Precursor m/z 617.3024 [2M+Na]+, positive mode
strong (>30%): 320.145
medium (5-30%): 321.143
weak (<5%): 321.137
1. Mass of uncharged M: 297.1552
2. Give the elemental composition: C13H22F3NO3
3. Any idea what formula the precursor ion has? C26H44F6N2NaO6+
4. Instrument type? Bruker timsTOF Pro 2
5. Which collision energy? stepped 20/40/60 eV
6. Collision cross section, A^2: 238.7
